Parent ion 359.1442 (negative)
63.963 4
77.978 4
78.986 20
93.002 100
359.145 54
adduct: [M-H]-
candidate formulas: C12H24N8OS2 (+0.1 ppm), C19H24N2O3S (+2.0 ppm), C16H28N2O3S2 (-7.4 ppm), C13H29ClN2O5S (+8.1 ppm), C15H20N8OS (+9.4 ppm); 87 CHNOPSFCl formulas within 10 ppm
formula: C19H24N2O3S
smiles: CS(=O)(=O)CCNC(=O)N1CCC(c2cccc3ccccc23)CC1
instrument: Bruker timsTOF Pro 2
collision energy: 20 eV
ccs: 194.7
